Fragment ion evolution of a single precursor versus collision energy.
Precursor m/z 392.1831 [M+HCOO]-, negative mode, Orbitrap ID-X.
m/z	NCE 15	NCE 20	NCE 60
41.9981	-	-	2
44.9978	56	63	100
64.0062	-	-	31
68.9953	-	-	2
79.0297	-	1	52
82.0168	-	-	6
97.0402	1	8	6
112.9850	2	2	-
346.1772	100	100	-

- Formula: C18H25N3O4
- Compound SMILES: CCCCOc1ccc(C(C)NC(=O)c2cc(=O)[nH]n2C)cc1OC
